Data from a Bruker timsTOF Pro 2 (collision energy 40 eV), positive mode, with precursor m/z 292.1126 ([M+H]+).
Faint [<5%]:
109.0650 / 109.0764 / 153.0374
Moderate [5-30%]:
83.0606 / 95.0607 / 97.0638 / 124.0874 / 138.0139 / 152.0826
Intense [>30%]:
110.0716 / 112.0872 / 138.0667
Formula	C14H17N3O2S
Smiles	COc1ccc(SCC(=O)Nc2cc(C)nn2C)cc1
